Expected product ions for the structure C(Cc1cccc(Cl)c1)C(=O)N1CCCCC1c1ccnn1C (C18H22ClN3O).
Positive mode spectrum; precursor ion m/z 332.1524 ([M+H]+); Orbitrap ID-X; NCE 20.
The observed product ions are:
BIG PEAKS (over 30%) at m/z 84.0806 [C5H10N+] 332.1522 [C18H23ClN3O+].
MID-SIZE PEAKS (5 to 30%) at m/z 250.0991 [C14H17ClNO+].
SMALL PEAKS (up to 5%) at m/z 149.1073 [C9H13N2+].
